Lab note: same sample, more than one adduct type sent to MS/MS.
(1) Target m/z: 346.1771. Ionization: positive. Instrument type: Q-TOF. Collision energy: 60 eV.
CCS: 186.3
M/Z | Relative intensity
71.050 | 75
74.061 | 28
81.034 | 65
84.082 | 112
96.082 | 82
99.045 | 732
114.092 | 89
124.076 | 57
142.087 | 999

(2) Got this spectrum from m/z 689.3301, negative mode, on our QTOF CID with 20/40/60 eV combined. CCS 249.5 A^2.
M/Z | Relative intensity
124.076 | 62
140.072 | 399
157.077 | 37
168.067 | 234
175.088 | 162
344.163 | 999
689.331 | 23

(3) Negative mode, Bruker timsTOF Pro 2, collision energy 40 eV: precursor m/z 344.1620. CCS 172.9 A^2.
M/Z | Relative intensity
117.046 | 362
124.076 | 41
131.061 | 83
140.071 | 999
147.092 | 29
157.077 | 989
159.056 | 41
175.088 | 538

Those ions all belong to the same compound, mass 345.1698 from 346.1771 as [M+H]+, 345.1687 from 689.3301 as [2M-H]-, 345.1693 from 344.1620 as [M-H]-.
Formula: C18H23N3O4
Fragments: from the [M-H]- precursor, 175.088 C10H11N2O-; 157.077 C10H9N2-; 140.071 C7H10NO2-; 131.061 C8H7N2-; 117.046 C7H5N2-
Smiles: CC1(C)C(=O)Nc2ccccc2N1C(=O)CN1CCCC(C(=O)O)C1
